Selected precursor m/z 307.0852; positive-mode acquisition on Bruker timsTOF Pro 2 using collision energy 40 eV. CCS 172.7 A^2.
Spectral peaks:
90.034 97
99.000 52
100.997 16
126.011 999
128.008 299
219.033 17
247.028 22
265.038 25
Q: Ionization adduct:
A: [M+H]+
Q: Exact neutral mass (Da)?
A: 306.0771
Q: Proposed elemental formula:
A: C15H15ClN2O3
Q: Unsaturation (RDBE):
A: 9
Q: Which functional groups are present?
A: ester; pyridine; aryl chloride
Q: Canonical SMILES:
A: CC(C)OC(=O)c1ccn(Cc2ccc(Cl)cn2)c(=O)c1
Q: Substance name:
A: propan-2-yl 1-[(5-chloropyridin-2-yl)methyl]-2-oxo-1,2-dihydropyridine-4-carboxylate
